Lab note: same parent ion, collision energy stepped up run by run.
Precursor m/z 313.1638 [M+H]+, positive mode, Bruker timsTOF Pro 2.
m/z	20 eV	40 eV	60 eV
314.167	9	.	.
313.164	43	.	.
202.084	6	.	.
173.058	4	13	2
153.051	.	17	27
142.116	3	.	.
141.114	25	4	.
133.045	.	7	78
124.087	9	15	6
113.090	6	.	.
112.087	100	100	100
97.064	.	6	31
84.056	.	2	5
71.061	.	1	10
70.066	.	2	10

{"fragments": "173.058 C9H8F3+, 153.051 C9H7F2+, 141.114 C6H13N4+, 133.045 C9H6F+, 124.087 C6H10N3+, 112.087 C5H10N3+, 97.064 C4H7N3+", "formula": "C15H19F3N4", "name": "[(5-ethyl-4-methyl-4H-1,2,4-triazol-3-yl)methyl]({1-[2-(trifluoromethyl)phenyl]ethyl})amine", "smiles": "CCc1nnc(CNC(C)c2ccccc2C(F)(F)F)n1C"}
